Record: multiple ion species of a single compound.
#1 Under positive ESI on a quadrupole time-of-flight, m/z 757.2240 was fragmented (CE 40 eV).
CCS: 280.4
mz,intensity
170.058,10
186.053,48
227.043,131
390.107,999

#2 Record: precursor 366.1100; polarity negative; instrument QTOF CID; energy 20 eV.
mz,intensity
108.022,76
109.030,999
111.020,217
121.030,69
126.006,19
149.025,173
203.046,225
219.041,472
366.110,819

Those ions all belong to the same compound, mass 367.1174 from 757.2240 as [2M+Na]+; 367.1173 from 366.1100 as [M-H]-.
1. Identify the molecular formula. C19H17N3O5
2. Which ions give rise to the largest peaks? from the [M-H]- precursor, 203.046 C10H7N2O3-; 149.025 C8H5O3-; 121.030 C7H5O2-; 109.030 C6H5O2-; 108.022 C4H2N3O-
3. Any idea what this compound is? N-[4-(4-ethoxyphenyl)-1,2,5-oxadiazol-3-yl]-2,3-dihydro-1,4-benzodioxine-2-carboxamide
4. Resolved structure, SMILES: C1Oc2ccccc2OC1C(=O)Nc1nonc1-c1ccc(OCC)cc1
